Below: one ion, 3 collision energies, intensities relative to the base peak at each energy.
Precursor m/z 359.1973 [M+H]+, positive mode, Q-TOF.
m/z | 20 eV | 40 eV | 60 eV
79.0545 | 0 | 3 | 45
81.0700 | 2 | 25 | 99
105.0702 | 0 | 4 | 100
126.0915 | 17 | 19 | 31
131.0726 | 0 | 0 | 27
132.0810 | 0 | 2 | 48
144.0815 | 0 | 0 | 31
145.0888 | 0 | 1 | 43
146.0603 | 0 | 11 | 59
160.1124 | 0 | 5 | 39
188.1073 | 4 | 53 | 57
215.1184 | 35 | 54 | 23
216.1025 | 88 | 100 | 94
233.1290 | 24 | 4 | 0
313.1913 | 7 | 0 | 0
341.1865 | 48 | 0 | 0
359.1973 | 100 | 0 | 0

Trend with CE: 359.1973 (C20H27N2O4+) dominant early, 105.0702 (C8H9+) dominant late.
{"fragments": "341.1865 C20H25N2O3+, 233.1290 C13H17N2O2+, 216.1025 C13H14NO2+, 215.1184 C13H15N2O+, 188.1073 C12H14NO+, 160.1124 C11H14N+, 146.0603 C9H8NO+, 145.0888 C10H11N+", "formula": "C20H26N2O4", "smiles": "c1c(N2CCC(C(=O)NC3CCC(C(=O)O)CC3)C2=O)ccc(C)c1C"}
